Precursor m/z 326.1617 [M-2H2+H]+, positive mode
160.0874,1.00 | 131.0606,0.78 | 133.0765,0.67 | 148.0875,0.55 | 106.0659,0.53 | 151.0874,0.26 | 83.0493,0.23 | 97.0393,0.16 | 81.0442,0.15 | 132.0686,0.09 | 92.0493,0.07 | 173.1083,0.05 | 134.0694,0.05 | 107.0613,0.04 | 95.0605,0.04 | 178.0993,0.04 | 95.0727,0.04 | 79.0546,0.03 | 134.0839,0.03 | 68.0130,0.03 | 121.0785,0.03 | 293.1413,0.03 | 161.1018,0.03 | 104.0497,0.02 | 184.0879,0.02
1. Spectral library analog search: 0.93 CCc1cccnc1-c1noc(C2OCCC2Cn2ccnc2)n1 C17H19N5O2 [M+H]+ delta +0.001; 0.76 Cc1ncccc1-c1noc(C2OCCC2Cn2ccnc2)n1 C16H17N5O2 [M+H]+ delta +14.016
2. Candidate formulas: C17H23N5O2 (+1.7 ppm), C17H31NOS2 (+3.1 ppm), C12H24ClN9 (+4.3 ppm); 26 CHNOPSFCl formulas within 10 ppm
3. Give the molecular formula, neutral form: C17H23N5O2
4. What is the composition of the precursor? C17H20N5O2+
5. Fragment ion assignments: 160.0874 C9H10N3+; 133.0765 C8H9N2+; 131.0606 C8H7N2+
6. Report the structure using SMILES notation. c1cc(CC(=O)N2CC(c3nc(C(C)C)n[nH]3)C(C3CC3)C2)no1
7. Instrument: Bruker timsTOF Pro 2
8. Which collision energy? 40 eV
9. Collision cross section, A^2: 170.8
